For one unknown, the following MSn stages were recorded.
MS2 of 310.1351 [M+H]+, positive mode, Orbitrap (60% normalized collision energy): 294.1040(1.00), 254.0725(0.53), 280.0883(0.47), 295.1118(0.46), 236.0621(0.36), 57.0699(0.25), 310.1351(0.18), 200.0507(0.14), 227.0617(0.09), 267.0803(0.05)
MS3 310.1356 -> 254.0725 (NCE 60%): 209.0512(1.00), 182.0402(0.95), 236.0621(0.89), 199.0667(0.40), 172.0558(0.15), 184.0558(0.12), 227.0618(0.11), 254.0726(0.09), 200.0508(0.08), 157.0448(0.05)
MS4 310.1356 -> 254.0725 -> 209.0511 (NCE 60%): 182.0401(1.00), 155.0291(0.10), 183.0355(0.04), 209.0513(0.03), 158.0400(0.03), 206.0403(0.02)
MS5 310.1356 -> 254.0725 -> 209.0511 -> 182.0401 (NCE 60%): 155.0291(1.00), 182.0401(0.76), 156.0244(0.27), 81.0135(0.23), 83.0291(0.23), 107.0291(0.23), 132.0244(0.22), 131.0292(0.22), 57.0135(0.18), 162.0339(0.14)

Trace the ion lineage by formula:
C18H17FN3O+ -(C4H8)-> C14H9FN3O+ -(CH3NO)-> C13H6FN2+ -(CHN)-> C12H5FN+
- From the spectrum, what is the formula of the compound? C18H16FN3O
- Compound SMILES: CC(C)(C)c1nc2c3cc[nH]c(=O)c3c3cc(F)ccc3c2[nH]1
- What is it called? Pyridone 6
